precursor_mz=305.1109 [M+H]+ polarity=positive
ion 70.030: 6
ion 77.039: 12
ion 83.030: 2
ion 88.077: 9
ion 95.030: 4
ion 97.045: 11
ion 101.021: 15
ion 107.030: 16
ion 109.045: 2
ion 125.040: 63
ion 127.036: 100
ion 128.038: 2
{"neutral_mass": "304.1035", "formula": "C13H15F3N2O3", "fragments": "125.040 C7H6FO+; 88.077 C4H10NO+; 70.030 C3H4NO+", "rdbe": "6", "smiles": "O=C(NCc1c(F)cccc1OC(F)F)N1CCOCC1", "name": "N-{[2-(difluoromethoxy)-6-fluorophenyl]methyl}morpholine-4-carboxamide", "instrument": "Bruker timsTOF Pro 2", "collision_energy": "60 eV", "ccs": "162.1"}
